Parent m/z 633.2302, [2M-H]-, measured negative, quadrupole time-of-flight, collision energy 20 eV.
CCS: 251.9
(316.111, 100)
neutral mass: 317.1183
formula: C18H20ClNO2
